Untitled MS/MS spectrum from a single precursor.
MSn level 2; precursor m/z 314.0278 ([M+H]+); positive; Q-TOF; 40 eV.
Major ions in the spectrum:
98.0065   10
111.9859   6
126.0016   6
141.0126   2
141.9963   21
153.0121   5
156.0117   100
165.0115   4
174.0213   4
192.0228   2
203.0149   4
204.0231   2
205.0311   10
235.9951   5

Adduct [M+H]+ -> M = 314.0278 - 1.0073 = 313.0205 Da
Elemental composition C11H11N3O4S2 (+4.6 ppm, RDBE 8), picked from 73 formulas within 10 ppm.
The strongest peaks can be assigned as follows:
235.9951 C9H6N3OS2+, loss of C2H6O3
156.0117 C6H6NO2S+, loss of C5H6N2O2S
153.0121 C6H5N2OS+, loss of C5H7NO3S
141.9963 C5H4NO2S+, loss of C6H8N2O2S
126.0016 C5H4NOS+, loss of C6H8N2O3S
111.9859 C4H2NOS+, loss of C7H10N2O3S
98.0065 C4H4NS+, loss of C7H8N2O4S
Observed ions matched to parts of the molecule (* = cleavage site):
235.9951 *Cc1nc(C(=O)NCc2nc(*)cs2)cs1
156.0117 *C(=O)c1csc(COC)n1
153.0121 *CNC(=O)c1csc(C*)n1
141.9963 *Cc1nc(C(=O)O)cs1
ID: C(NC(=O)c1csc(COC)n1)c1nc(C(=O)O)cs1  FORMULA: C11H11N3O4S2
